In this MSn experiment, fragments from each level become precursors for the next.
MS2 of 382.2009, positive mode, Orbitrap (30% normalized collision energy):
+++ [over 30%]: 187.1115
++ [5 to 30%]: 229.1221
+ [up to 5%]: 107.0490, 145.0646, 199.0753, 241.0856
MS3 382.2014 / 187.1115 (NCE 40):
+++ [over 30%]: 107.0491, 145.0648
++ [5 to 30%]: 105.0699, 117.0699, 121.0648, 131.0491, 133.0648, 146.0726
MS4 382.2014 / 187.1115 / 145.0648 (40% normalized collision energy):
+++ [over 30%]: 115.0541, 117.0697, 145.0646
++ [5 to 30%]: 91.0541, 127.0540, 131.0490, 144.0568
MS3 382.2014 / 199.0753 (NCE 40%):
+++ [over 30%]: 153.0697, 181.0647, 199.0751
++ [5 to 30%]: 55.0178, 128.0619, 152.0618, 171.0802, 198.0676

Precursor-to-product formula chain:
C23H28NO4+, minus C10H13NO3 gives C13H15O+, minus C3H6 gives C10H9O+
C23H28NO4+, minus C10H17NO2 gives C13H11O2+
How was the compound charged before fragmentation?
[M+NH4]+
Identify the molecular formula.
C23H24O4
Name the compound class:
Benzenoids > Benzene and substituted derivatives > Diphenylmethanes
Suggested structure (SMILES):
CC(=O)Oc1ccc(C(=C2CCCCC2)c2ccc(OC(C)=O)cc2)cc1
Title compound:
cyclofenil
